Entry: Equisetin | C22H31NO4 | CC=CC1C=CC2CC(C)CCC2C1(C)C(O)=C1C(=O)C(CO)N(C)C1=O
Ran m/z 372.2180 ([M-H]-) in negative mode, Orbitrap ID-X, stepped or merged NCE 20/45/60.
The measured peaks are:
110.0248:104 112.0405:145 124.0041:166 124.0769:23 139.0276:51 152.0354:36 156.0304:23 164.0355:48 178.0509:46 191.0950:28 192.0665:75 220.0973:35 271.1692:22 298.2162:85 342.2050:683 372.2158:999
